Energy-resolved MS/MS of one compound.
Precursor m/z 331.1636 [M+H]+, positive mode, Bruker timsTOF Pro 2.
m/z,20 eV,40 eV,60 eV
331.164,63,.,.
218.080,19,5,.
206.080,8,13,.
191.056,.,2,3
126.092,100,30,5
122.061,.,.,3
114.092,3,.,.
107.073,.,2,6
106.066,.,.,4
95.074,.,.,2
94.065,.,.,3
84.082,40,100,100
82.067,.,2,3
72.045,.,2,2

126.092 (C7H12NO+) dominates at low energy and 84.082 (C5H10N+) at high energy.
{"formula": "C16H21F3N2O2", "smiles": "CC(=O)N1CCC(Nc2cccc(OCC(F)(F)F)c2C)CC1"}
